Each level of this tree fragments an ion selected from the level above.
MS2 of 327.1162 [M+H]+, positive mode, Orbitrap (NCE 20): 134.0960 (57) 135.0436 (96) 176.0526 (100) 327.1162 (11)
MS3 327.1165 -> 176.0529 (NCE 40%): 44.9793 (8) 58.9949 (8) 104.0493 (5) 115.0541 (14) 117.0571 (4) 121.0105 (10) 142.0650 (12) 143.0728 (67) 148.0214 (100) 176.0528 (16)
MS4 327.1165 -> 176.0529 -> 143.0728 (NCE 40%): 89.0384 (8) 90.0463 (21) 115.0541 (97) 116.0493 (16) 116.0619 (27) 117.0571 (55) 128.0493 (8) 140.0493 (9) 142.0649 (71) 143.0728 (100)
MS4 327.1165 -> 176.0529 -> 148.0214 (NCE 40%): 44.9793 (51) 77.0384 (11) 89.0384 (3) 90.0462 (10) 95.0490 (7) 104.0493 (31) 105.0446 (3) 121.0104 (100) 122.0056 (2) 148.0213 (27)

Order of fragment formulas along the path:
C18H19N2O2S+ -(C8H9NO2)-> C10H10NS+ -(HS)-> C10H9N+
C18H19N2O2S+ -(C8H9NO2)-> C10H10NS+ -(C2H4)-> C8H6NS+
FORMULA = C18H18N2O2S
SMILES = COc1ccccc1C(=O)NC(=S)N1CCCc2ccccc21
